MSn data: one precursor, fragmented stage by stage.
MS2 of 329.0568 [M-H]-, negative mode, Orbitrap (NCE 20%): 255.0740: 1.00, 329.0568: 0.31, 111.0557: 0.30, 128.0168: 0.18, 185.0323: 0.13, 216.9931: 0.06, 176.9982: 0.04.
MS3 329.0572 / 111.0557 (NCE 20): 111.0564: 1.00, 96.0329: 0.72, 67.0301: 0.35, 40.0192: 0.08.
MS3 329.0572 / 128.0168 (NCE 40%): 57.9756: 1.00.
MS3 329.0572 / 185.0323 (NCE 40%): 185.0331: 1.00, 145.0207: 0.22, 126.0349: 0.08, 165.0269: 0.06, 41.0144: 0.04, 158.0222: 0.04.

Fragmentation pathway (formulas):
C14H12F3N2O2S-, minus C9H6F3NO gives C5H6NOS-
- Neutral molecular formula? C14H13F3N2O2S
- Predicted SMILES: Cc1nc(SCC(=O)Nc2cccc(C(F)(F)F)c2)oc1C
